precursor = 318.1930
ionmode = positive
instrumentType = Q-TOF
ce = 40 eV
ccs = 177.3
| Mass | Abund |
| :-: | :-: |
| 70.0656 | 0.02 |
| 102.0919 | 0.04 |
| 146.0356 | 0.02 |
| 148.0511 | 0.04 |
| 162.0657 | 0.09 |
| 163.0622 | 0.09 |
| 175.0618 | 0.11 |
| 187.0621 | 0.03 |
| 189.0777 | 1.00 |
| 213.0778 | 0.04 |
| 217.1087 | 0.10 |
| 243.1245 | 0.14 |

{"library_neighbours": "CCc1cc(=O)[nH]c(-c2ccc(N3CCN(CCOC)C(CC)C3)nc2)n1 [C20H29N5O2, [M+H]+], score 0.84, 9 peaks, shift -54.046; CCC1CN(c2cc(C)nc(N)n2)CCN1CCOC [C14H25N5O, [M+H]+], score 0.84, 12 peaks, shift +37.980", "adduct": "[M+H]+", "neutral_mass": "317.1852", "formula": "C16H23N5O2", "precursor_ion": "C16H24N5O2+", "groups": "methoxy; tertiary amine; pyridine; piperazine; pyrimidine", "smiles": "CCC1CN(c2nccc3c(=O)[nH]cnc23)CCN1CCOC"}
